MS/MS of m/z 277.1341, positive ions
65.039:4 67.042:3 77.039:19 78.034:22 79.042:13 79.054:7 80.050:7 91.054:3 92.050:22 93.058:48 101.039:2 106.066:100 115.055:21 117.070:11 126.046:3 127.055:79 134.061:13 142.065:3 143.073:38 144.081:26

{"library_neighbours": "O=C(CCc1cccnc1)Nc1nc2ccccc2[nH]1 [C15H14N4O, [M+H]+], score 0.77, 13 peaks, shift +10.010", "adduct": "[M+H]+", "neutral_mass": "276.1263", "formula": "C18H16N2O", "smiles": "O=C(CCc1cccnc1)Nc1cccc2ccccc12", "instrument": "Bruker timsTOF Pro 2", "collision_energy": "60 eV", "ccs": "170.5"}
